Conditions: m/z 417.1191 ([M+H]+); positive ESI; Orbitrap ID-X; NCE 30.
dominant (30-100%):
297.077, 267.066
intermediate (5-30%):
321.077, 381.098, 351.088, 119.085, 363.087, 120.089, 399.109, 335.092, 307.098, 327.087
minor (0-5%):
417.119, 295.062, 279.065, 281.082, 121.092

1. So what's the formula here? C21H20O9
2. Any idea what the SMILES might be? O=c1c(-c2ccc(O)cc2)coc2c(C3OC(CO)C(O)C(O)C3O)c(O)ccc12
3. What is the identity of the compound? Puerarin
